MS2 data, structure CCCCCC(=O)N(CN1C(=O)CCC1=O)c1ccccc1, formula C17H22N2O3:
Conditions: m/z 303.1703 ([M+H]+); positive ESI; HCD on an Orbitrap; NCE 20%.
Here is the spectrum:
dominant (>30%) | 106.065 [C7H8N+]
intermediate (5-30%) | 71.085 [C5H11+] 99.080 [C6H11O+]
